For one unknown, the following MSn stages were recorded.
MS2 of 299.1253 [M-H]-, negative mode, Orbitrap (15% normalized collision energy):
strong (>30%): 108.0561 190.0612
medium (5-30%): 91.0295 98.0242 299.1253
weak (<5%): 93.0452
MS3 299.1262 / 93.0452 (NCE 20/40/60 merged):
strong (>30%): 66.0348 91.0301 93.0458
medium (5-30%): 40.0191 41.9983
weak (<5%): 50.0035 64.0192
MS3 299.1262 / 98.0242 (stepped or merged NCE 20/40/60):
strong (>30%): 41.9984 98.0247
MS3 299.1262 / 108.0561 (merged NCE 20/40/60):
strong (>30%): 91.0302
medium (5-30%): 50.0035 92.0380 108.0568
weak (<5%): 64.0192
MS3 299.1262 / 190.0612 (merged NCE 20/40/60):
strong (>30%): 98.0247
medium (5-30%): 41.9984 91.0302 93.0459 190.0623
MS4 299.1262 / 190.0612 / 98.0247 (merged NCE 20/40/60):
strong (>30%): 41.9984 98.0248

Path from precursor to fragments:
C14H15N6O2-, minus C9H10N4O2 gives C5H5N2-
C14H15N6O2-, minus C10H11N5 gives C4H4NO2-
C14H15N6O2-, minus C9H9N3O2 gives C5H6N3-
C14H15N6O2-, minus C5H7N3 gives C9H8N3O2-, minus C5H4N2 gives C4H4NO2-
From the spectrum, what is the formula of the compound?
C14H16N6O2
Report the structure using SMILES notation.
O=C(CCC(=O)NN=Cc1ccc[nH]1)NN=Cc1ccc[nH]1
Identify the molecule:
N'1,N'4-bis(1H-pyrrol-2-ylmethylene)succinohydrazide
